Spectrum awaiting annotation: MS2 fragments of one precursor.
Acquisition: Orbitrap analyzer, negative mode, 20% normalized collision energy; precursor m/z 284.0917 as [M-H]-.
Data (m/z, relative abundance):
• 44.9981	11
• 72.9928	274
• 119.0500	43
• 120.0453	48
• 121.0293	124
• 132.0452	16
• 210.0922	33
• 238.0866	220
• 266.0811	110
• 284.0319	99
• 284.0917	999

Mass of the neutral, [M-H]- basis: 284.0917 + 1.0073 = 285.0990 Da
18 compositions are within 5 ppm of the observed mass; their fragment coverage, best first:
C10H16N5O3P -0.3 ppm, 100%
C16H15NO4 -4.0 ppm, 100%
C7H17FN5O4P -4.4 ppm, 80%
Candidate C16H15NO4 preferred (-4.0 ppm, RDBE 10); candidates such as C10H16N5O3P achieve the same coverage only with more heteroatom kinds.
The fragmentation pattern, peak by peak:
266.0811 C16H12NO3-, loss of water (H2O)
238.0866 C15H12NO2-, loss of formic acid (or H2O + CO) (CH2O2)
120.0453 C7H6NO-, loss of C9H8O3
119.0500 C8H7O-, loss of C8H7NO3
72.9928 C2HO3-, loss of C14H13NO
The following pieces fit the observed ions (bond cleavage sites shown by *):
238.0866 *C(O)C(NC(=O)c1ccccc1)c1ccccc1
120.0453 *NC(=O)c1ccccc1
119.0500 *C(O)C(*)c1ccccc1
72.9928 *C(O)C(=O)O
Chemical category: Benzenoids > Benzene and substituted derivatives > Benzoic acids and derivatives
Identified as O=C(NC(c1ccccc1)C(O)C(=O)O)c1ccccc1 (molecular formula C16H15NO4).
